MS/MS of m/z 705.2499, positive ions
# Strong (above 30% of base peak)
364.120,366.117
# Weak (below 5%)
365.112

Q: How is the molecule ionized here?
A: [2M+Na]+
Q: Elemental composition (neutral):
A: C16H21ClFN3O2
Q: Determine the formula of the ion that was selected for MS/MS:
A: C32H42Cl2F2N6NaO4+
Q: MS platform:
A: Bruker timsTOF Pro 2
Q: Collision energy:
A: 20 eV
Q: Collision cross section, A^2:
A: 247.2
